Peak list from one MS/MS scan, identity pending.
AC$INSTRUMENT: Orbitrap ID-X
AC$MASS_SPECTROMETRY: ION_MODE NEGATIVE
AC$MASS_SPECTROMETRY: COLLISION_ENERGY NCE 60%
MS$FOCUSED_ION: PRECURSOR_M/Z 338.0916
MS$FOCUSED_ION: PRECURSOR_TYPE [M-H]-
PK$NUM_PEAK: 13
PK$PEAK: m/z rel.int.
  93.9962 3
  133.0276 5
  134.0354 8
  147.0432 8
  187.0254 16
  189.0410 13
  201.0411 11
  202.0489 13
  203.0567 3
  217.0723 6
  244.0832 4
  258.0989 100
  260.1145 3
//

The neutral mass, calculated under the [M-H]- assumption, is 338.0916 + 1.0073 = 339.0989 Da.
Within 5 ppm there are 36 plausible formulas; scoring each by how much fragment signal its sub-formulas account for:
C13H14FN5O5 +2.9 ppm, 96%
C11H22ClF3NO3P +3.2 ppm, 88%
C9H19F2NO10 +3.5 ppm, 86%
C13H17N5O4S -3.7 ppm, 100%
C10H18ClF4N3O3 +4.7 ppm, 94%
The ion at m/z 260.1145 discriminates the candidates: C13H17N5O4S gives C12H14N5O2-, while C13H14FN5O5 offers no subformula.
Final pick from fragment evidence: C13H17N5O4S, at -3.7 ppm, RDBE 8.
Consistent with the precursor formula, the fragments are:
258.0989 C12H12N5O2-, loss of CH4O2S
244.0832 C11H10N5O2-, loss of C2H6O2S
217.0723 C10H9N4O2-, loss of C3H7NO2S
202.0489 C9H6N4O2-, loss of C4H10NO2S
201.0411 C9H5N4O2-, loss of C4H11NO2S
189.0410 C8H5N4O2-, loss of C5H11NO2S
187.0254 C8H3N4O2-, loss of C5H13NO2S
134.0354 C6H4N3O-, loss of C7H12N2O3S
133.0276 C6H3N3O-, loss of C7H13N2O3S
In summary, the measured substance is CC1CN(C(=O)c2cnc3[nH]c(=O)[nH]c3c2)CCN1S(C)(=O)=O, of composition C13H17N5O4S.
